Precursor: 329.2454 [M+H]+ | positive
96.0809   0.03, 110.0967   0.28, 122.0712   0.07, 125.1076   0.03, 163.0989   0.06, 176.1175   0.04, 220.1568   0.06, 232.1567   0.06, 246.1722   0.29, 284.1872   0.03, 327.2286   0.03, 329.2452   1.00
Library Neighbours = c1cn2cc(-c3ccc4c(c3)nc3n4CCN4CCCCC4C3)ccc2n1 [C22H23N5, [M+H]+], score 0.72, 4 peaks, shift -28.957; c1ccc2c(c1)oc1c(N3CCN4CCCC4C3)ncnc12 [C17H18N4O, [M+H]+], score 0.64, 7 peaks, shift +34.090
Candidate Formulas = C15H29FN6O (-1.7 ppm), C18H28N6 (+1.8 ppm), C19H33FO3 (-9.9 ppm); 11 CHNOPSFCl formulas within 10 ppm
Formula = C18H28N6
Precursor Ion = C18H29N6+
Fragments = 246.1722 C13H20N5+; 232.1567 C12H18N5+; 163.0989 C8H11N4+; 122.0712 C6H8N3+; 110.0967 C7H12N+
Smiles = c1nc(N2CCN3CCCC3C2)cc(N2CCN3CCCC3C2)n1
Instrument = Bruker timsTOF Pro 2
Collision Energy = 20/40/60 eV combined
Ccs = 186.4
